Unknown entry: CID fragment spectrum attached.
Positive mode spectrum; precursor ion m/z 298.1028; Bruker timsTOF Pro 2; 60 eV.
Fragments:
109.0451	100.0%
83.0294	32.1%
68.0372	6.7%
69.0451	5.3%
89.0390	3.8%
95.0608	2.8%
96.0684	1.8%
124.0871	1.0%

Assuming [M+H]+, subtracting the adduct gives 298.1028 - 1.0073 = 297.0955 Da for the neutral.
formula_candidates=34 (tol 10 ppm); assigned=C13H16FN3O2S; error=+2.7 ppm; rdbe=7
Proposed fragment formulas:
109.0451 C7H6F+, loss of C6H11N3O2S; fluorobenzyl
89.0390 C7H5+, loss of C6H12FN3O2S
69.0451 C3H5N2+, loss of C10H12FNO2S
68.0372 C3H4N2+, loss of C10H13FNO2S
Pieces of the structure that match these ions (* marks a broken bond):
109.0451 *c1cc(F)ccc1C
89.0390 *c1ccc(C)c(*)c1
69.0451 *n1ccnc1
68.0372 *n1ccnc1
Output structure Cc1ccc(F)cc1S(=O)(=O)NCCCn1ccnc1, formula C13H16FN3O2S.
